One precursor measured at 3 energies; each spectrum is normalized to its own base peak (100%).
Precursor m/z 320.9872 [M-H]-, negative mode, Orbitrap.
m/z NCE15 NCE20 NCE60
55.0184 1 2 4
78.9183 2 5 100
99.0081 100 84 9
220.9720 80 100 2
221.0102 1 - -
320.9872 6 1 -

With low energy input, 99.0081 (C4H3O3-) is the prominent product ion; with high energy input, 78.9183 (Br-) is.
1. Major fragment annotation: 220.9720 C9H6BrN2-, 99.0081 C4H3O3-, 78.9183 Br-
2. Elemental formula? C13H11BrN2O3
3. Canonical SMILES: C(=O)(CCC(=O)O)Nc1ccc(Br)c2cccnc12
4. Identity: 4-[(5-bromo-8-quinolinyl)amino]-4-oxobutanoic acid
